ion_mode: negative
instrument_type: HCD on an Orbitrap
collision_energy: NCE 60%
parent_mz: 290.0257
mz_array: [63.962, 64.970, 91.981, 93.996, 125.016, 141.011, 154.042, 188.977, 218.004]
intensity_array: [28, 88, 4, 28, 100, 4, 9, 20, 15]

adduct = [M-H]-
candidate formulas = C11H14ClNO4S (-0.8 ppm), C8H8F2N5O3P (-1.1 ppm), C11H7FN5O2P (+2.9 ppm), C12H15ClFNS2 (+3.9 ppm), C8H15ClFNO5S (-4.7 ppm); 29 CHNOPSFCl formulas within 5 ppm
formula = C11H14ClNO4S
fragments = 125.016 C7H6Cl-; 93.996 CH4NO2S-; 64.970 HO2S-
smiles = Cc1ccc(Cl)cc1S(=O)(=O)N(C)C(C)C(=O)O
